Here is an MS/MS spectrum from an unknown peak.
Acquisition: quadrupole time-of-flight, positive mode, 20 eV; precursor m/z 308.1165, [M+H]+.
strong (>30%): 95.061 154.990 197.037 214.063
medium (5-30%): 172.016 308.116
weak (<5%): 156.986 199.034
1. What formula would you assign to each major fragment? 214.063 C10H13ClNO2+; 197.037 C10H10ClO2+; 172.016 C7H7ClNO2+; 154.990 C7H4ClO2+; 95.061 C5H7N2+
2. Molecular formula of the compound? C15H18ClN3O2
3. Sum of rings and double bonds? 8
4. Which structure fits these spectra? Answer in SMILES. CC(C)Oc1ccc(C(=O)NC(C)c2cc[nH]n2)c(Cl)c1
